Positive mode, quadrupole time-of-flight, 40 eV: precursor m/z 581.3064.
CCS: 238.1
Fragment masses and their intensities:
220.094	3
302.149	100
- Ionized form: [2M+Na]+
- Monoisotopic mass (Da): 279.1583
- Provide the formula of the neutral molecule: C14H21N3O3
- Ion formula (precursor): C28H42N6NaO6+
- Annotate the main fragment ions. 302.149 C14H21N3NaO3+
- What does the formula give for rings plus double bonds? 6
